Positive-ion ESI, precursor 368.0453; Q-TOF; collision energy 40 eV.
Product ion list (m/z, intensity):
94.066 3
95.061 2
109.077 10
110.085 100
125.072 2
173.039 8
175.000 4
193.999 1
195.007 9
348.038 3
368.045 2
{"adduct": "[M+H]+", "neutral_mass": "367.0369", "formula": "C13H13ClF3N3O2S", "groups": "aniline nitrogen, sulfonamide, benzene ring, pyrazole, trifluoromethyl, aryl chloride", "name": "N-[4-chloro-2-(trifluoromethyl)phenyl]-1,3,5-trimethyl-1H-pyrazole-4-sulfonamide", "smiles": "Cc1nn(C)c(C)c1S(=O)(=O)Nc1ccc(Cl)cc1C(F)(F)F"}
